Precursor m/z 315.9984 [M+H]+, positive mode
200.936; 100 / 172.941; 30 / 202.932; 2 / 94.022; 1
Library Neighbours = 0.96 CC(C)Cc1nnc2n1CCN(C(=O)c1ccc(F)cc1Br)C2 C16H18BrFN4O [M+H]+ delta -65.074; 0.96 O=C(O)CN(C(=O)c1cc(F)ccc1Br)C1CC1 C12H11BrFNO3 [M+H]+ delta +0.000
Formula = C12H11BrFNO3
Fragments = 200.936 C7H3BrFO+; 172.941 C6H3BrF+
Smiles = O=C(O)C1CCCN1C(=O)c1cc(F)cc(Br)c1
Instrument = Bruker timsTOF Pro 2
Collision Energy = 40 eV
Ccs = 159.6
